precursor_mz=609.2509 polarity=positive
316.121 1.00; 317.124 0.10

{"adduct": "[2M+Na]+", "formula": "C13H19N5OS", "precursor_ion": "C26H38N10NaO2S2+", "instrument": "Bruker timsTOF Pro 2", "collision_energy": "20 eV", "ccs": "232.9"}
